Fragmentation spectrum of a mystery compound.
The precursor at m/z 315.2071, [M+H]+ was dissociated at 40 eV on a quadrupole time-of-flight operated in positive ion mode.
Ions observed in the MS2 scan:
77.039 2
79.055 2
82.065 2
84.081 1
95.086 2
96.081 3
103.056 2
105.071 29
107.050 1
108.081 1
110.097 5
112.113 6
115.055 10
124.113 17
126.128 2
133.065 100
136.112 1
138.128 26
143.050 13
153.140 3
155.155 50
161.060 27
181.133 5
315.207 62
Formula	C19H26N2O2
Smiles	CN1CCC2(CC1)CCN(C(=O)C1CC1c1cccc(O)c1)C2
Name	rac-3-[(1R,2R)-2-{8-methyl-2,8-diazaspiro[4.5]decane-2-carbonyl}cyclopropyl]phenol
